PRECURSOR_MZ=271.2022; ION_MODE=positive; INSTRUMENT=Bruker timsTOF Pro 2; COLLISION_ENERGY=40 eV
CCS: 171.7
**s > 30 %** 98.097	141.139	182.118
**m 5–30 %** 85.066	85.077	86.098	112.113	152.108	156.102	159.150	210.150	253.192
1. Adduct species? [M+H]+
2. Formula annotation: C14H26N2O3
3. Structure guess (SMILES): C1CN(CC(C)(C)O)CCN1C(=O)C1CCOCC1
